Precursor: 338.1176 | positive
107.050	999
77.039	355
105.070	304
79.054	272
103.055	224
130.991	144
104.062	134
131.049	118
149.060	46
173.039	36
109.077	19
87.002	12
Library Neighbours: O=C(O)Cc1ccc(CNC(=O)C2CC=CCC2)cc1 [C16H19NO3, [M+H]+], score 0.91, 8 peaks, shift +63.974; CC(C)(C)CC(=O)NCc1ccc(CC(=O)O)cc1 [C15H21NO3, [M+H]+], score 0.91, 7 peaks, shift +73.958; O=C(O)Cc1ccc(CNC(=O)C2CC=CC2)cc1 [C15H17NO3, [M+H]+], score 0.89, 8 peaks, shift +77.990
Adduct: [M+H]+
Neutral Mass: 337.1096
Formula: C15H19N3O4S
Diagnostic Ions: 77.039 = phenyl
Smiles: CC(C)n1cnc(S(=O)(=O)NCc2ccc(CC(=O)O)cc2)c1
Instrument: Bruker timsTOF Pro 2
Collision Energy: 60 eV
Ccs: 172.3
